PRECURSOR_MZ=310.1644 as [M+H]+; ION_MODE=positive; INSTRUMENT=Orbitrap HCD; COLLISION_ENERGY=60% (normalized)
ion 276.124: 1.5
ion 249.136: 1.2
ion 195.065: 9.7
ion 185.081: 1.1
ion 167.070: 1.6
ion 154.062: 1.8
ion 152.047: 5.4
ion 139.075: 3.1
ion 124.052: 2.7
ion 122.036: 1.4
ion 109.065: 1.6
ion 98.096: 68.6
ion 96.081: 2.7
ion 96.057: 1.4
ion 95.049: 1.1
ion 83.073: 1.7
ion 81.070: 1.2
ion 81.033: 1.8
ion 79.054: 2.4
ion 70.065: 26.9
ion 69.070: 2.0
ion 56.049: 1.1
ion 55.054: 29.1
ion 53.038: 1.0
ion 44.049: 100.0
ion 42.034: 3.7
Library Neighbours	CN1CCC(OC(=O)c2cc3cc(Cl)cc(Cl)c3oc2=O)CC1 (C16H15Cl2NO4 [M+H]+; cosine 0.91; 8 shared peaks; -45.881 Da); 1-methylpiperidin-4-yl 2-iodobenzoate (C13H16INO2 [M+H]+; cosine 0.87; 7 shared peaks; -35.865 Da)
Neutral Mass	309.1576
Formula	C16H23NO5
Fragments	195.065 C10H11O4+; 98.096 C6H12N+; 70.065 C4H8N+; 55.054 C4H7+; 44.049 C2H6N+
Name	1-methylpiperidin-4-yl 3,4,5-trimethoxybenzoate
Smiles	COc1cc(C(=O)OC2CCN(C)CC2)cc(OC)c1OC
